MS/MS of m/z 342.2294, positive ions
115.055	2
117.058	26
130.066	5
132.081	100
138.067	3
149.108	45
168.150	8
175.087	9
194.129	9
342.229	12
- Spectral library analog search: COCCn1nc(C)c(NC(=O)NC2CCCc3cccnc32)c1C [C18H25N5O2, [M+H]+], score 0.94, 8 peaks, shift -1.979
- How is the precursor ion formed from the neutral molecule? [M+H]+
- Formula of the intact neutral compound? C19H27N5O
- Can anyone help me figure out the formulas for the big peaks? 194.129 C10H16N3O+; 175.087 C10H11N2O+; 149.108 C9H13N2+; 132.081 C9H10N+; 117.058 C8H7N+
- Tentative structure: CCc1c(NC(=O)NC2CCCc3cccnc32)cnn1CC(C)C
- Instrument: Bruker timsTOF Pro 2
- CE: stepped 20/40/60 eV
- Collision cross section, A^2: 187.5
